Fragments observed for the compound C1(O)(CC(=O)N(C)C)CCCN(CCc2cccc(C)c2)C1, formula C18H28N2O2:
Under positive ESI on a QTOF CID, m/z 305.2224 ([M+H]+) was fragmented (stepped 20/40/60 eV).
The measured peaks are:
91.055=30 (C7H7+),
117.070=19 (C9H9+),
119.086=100 (C9H11+),
152.107=8 (C9H14NO+),
214.159=66 (C15H20N+),
242.154=12 (C16H20NO+),
287.212=63 (C18H27N2O+),
305.223=89 (C18H29N2O2+)
Collision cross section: 173.1
